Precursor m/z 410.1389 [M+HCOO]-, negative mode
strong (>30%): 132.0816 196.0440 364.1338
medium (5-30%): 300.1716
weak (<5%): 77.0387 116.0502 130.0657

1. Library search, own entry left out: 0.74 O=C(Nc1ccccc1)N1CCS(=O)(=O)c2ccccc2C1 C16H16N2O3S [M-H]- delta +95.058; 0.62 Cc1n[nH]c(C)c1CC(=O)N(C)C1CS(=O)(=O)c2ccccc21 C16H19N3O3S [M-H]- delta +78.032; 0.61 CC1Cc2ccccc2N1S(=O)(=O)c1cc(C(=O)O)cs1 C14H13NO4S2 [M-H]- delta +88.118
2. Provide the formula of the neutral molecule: C17H23N3O4S
3. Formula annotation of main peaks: 364.1338 C17H22N3O4S-, 300.1716 C17H22N3O2-, 196.0440 C9H10NO2S-, 132.0816 C9H10N-, 130.0657 C9H8N-
4. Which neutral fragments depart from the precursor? CH2O2 (formic acid from the adduct) to 364.1338
5. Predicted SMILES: CC(CN1CCCC1=O)NC(=O)N1CCS(=O)(=O)c2ccccc2C1
6. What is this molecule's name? 1,1-dioxo-N-[1-(2-oxopyrrolidin-1-yl)propan-2-yl]-2,3,4,5-tetrahydro-1lambda6,4-benzothiazepine-4-carboxamide
7. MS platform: Bruker timsTOF Pro 2
8. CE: 20/40/60 eV combined
9. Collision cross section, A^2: 189.7
